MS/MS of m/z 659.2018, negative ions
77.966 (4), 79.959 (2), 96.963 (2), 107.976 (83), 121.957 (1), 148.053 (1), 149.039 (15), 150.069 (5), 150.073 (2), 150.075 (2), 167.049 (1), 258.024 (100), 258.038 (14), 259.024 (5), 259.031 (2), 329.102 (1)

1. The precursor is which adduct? [2M-H]-
2. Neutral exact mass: 330.1050
3. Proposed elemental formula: C14H19FN2O4S
4. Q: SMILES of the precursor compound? c1ccc(CC(CNS(=O)(=O)N2CCCC2)C(=O)O)cc1F
5. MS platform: Bruker timsTOF Pro 2
6. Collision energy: 60 eV
7. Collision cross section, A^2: 241.8
